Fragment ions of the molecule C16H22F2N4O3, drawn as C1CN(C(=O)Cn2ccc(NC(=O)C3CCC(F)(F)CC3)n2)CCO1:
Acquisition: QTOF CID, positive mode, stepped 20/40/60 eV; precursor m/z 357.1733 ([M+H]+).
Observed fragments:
[357.1738; 100 = C16H23F2N4O3+ | 339.1629; 5 = C16H21F2N4O2+ | 337.1670; 33 = C16H22FN4O3+ | 319.1566; 16 = C16H20FN4O2+ | 247.1190; 7 = C12H15N4O2+ | 242.1101; 3 = C11H14F2N3O+ | 222.1039; 8 = C11H13FN3O+ | 221.1033; 4 = C10H13N4O2+ | 211.1191; 10 = C9H15N4O2+ | 128.0710; 2 = C6H10NO2+ | 100.0760; 15 = C5H10NO+ | 99.0608; 12 = C6H8F+ | 96.0560; 35 = C4H6N3+ | 86.0605; 2 = C4H8NO+ | 79.0547; 4 = C6H7+ | 77.0390; 2 = C6H5+]
